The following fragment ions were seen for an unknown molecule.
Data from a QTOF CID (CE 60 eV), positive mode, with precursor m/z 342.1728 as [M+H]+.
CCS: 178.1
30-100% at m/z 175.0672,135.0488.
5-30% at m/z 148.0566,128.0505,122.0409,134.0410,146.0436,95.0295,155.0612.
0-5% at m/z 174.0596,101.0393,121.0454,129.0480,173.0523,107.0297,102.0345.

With [M+H]+ as the ion type, we get M = 342.1728 - 1.0073 = 341.1655.
Of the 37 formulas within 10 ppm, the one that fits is C18H20FN5O (+1.0 ppm, RDBE 11).
Interpretation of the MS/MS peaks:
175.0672 C10H8FN2+, loss of C8H13N3O
174.0596 C10H7FN2+, loss of C8H14N3O
95.0295 C6H4F+, loss of C12H17N5O
For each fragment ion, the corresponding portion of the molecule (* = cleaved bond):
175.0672 *Cc1ccn(-c2ccccc2F)n1
174.0596 *Cc1ccn(-c2ccccc2F)n1
95.0295 *c1ccccc1F
Identified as c1cccc(-n2ccc(CN3CC(OC)CC3c3ncc[nH]3)n2)c1F (molecular formula C18H20FN5O).
